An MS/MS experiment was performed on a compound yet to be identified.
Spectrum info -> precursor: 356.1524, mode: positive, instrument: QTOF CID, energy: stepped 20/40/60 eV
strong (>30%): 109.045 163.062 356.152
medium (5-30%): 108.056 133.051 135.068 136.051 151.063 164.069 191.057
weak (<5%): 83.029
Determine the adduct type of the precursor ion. [M+H]+. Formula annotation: C18H18FN5O2. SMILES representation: Cn1ncc2c(=O)n(CC(=O)N(Cc3ccccc3F)C3CC3)cnc21.
